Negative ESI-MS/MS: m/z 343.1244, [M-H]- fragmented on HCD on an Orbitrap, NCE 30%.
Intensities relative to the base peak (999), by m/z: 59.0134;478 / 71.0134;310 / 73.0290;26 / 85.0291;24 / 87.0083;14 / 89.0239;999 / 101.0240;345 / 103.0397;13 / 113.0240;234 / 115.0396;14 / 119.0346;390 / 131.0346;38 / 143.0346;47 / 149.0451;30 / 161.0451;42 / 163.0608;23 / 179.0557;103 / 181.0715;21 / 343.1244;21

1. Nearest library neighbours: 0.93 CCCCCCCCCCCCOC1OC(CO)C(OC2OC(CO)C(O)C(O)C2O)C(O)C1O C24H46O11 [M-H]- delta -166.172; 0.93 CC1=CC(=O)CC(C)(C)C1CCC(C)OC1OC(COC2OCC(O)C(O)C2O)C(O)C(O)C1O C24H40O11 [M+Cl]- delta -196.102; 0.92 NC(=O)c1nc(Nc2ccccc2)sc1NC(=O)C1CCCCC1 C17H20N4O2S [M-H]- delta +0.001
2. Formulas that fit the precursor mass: C12H24O11 (-0.5 ppm), C17H17F5N2 (+1.4 ppm), C15H14F2N8 (+2.1 ppm), C16H25ClN2O2S (-2.5 ppm), C11H19F3N4O5 (+2.7 ppm); 35 CHNOPSFCl formulas within 5 ppm
3. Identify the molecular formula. C12H24O11
4. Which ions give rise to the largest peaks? 119.0346 C4H7O4-, 89.0239 C3H5O3-, 59.0134 C2H3O2-
5. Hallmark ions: 113.0240 = hexuronic-acid or hexose ring fragment, 59.0134 = acetate or sugar cross-ring ion
6. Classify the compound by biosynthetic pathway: Carbohydrates / Saccharides / Disaccharides
7. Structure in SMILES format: OCC(O)C(O)C(OC1OC(CO)C(O)C(O)C1O)C(O)CO
8. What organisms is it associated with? Helianthus annuus
